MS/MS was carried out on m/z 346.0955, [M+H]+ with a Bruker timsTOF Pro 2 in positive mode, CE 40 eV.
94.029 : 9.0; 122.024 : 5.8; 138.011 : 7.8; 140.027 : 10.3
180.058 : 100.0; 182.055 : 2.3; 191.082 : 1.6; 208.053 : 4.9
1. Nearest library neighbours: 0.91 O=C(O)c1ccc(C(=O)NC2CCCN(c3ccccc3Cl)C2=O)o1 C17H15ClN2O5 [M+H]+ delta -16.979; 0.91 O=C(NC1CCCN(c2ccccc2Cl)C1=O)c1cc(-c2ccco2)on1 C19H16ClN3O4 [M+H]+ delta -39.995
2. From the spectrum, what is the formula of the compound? C17H16ClN3O3
3. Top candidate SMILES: O=C(NC1CCCN(c2ccccc2Cl)C1=O)c1cccc(=O)[nH]1
